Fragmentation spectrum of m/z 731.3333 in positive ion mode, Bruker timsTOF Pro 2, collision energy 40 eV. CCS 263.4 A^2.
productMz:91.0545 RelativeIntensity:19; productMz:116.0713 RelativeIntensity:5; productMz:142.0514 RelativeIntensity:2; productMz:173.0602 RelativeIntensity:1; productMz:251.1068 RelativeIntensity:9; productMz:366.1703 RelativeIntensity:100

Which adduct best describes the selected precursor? [2M+H]+. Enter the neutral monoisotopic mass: 365.1627. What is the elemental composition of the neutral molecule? C22H23NO4. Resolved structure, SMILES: O=C(O)C1CCN(C(=O)C2CC2c2ccc(OCc3ccccc3)cc2)C1.
